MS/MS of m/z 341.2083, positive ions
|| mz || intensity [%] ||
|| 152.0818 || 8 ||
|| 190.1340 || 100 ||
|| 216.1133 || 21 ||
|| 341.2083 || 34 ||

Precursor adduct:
[M+H]+
Computed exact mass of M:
340.2012
Write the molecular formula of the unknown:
C18H24N6O
Peak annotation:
216.1133 C12H14N3O+, 190.1340 C11H16N3+, 152.0818 C7H10N3O+
What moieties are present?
urea, pyridine, pyrrolidine, pyrazole
Propose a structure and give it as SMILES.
CC(C)n1cc(NC(=O)N2Cc3ncccc3N3CCCC3C2)cn1
Instrument:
Orbitrap ID-X
Collision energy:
NCE 20%
